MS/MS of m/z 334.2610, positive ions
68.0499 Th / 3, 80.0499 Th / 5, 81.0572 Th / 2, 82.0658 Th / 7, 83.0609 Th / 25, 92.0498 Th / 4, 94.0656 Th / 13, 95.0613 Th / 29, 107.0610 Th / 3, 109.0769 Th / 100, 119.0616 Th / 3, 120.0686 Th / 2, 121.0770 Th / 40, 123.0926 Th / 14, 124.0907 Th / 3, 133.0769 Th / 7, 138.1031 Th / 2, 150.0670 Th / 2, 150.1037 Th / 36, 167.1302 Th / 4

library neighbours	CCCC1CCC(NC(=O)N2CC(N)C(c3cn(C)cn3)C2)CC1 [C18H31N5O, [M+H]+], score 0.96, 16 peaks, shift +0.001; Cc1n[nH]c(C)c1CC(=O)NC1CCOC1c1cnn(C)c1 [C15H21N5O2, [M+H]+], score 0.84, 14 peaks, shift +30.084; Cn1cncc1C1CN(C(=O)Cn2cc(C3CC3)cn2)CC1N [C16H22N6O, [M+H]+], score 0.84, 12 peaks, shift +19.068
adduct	[M+H]+
neutral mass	333.2529
formula	C18H31N5O
fragments	150.1037 C8H12N3+; 121.0770 C7H9N2+; 109.0769 C6H9N2+; 95.0613 C5H7N2+; 83.0609 C4H7N2+
smiles	CCC1(C)CCC(NC(=O)N2CC(N)C(c3cn(C)cn3)C2)CC1
name	rac-(3R,4S)-3-amino-N-(4-ethyl-4-methylcyclohexyl)-4-(1-methyl-1H-imidazol-4-yl)pyrrolidine-1-carboxamide
instrument	Bruker timsTOF Pro 2
collision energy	60 eV
ccs	191.3
